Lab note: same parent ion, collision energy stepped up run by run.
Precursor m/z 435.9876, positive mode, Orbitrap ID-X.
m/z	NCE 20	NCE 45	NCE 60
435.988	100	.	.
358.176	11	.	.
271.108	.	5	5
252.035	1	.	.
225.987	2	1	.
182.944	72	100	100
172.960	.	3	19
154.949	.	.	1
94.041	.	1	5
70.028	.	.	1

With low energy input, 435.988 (C18H16BrClN3OS+) is the prominent product ion; with high energy input, 182.944 (C7H4BrO+) is.
adduct	[M+H]+
fragments	182.944 C7H4BrO+
formula	C18H15BrClN3OS
smiles	O=C(c1cccc(Br)c1)N1CCN(c2nc3ccc(Cl)cc3s2)CC1
